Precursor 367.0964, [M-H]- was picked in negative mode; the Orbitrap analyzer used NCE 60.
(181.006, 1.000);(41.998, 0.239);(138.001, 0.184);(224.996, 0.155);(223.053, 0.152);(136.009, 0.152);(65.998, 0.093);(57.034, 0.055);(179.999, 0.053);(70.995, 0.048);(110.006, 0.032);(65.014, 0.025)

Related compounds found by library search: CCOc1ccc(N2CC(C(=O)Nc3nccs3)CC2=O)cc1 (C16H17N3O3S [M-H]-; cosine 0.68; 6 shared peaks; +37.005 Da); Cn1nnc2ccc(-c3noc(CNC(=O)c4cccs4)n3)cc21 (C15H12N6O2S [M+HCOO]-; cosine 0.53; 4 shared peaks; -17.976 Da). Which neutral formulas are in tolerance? C9H15ClF2N10O2 (+0.2 ppm), C25H17FS (+0.5 ppm), C16H20N2O6S (-1.4 ppm), C14H25ClF4S2 (+3.9 ppm); 66 CHNOPSFCl formulas within 5 ppm. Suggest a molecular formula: C16H20N2O6S. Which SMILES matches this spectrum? Cc1c(C(=O)O)sc2[nH]c(=O)n(C(C)(C)C(=O)OC(C)(C)C)c(=O)c12.
